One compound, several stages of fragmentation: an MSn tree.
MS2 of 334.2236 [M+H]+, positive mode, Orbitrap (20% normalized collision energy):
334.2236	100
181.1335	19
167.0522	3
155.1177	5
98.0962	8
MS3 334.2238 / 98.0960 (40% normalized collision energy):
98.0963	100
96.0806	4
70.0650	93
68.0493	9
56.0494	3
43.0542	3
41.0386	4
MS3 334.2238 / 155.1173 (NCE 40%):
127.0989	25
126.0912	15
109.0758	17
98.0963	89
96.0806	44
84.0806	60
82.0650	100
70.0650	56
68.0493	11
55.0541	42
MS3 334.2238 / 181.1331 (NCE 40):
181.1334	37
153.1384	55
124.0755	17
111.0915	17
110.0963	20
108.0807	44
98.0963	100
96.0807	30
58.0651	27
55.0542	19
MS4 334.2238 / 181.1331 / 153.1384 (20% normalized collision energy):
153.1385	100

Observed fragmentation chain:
C17H28N5O2+, minus C11H16N4O2 gives C6H12N+
C17H28N5O2+, minus C9H13N3O gives C8H15N2O+
C17H28N5O2+, minus C7H11N3O gives C10H17N2O+, minus CO gives C9H17N2+
Q: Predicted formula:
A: C17H27N5O2
Q: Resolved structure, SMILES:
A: CCN1CCCC(N2CC(NC(=O)Cc3cc(C)nn3C)C2)C1=O
